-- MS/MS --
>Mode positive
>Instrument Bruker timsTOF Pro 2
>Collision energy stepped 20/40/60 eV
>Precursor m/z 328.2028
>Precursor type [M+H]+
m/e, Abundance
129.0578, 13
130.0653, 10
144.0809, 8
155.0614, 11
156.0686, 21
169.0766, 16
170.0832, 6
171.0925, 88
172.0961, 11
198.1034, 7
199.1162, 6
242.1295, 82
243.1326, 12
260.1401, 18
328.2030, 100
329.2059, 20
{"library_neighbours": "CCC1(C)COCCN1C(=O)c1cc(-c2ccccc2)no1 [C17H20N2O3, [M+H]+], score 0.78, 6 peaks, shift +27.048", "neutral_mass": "327.1947", "formula": "C19H25N3O2", "precursor_ion": "C19H26N3O2+", "fragments": "242.1295 C14H16N3O+, 171.0925 C11H11N2+, 156.0686 C10H8N2+", "smiles": "CCC1(C)COCCN1C(=O)c1cc(N(C)C)c2ccccc2n1"}
